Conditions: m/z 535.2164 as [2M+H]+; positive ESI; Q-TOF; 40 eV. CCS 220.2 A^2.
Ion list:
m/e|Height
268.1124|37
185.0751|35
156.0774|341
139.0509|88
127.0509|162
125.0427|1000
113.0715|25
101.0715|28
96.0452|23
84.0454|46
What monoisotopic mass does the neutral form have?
267.1041
Assign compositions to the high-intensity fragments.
156.0774 C6H10N3O2+; 139.0509 C6H7N2O2+; 127.0509 C5H7N2O2+; 125.0427 C7H9S+; 84.0454 C4H6NO+
Looking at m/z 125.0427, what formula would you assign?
C7H9S+
Which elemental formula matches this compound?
C12H17N3O2S
Give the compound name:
3-[(5-ethylthiophen-2-yl)methyl]-1-(5-oxopyrrolidin-3-yl)urea
Proposed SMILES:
CCc1ccc(CNC(=O)NC2CNC(=O)C2)s1
